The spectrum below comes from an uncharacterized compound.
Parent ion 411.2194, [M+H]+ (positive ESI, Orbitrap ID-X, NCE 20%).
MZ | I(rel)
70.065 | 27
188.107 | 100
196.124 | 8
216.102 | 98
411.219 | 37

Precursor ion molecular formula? C23H28FN4O2+. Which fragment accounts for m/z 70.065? C4H8N+. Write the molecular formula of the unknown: C23H27FN4O2. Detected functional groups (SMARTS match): amide; benzene ring; pyridine; pyrrolidine; aryl fluoride. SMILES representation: O=C(C1CCCN1C(=O)Cc1ccccc1)N1CCCN(c2ncccc2F)CC1.
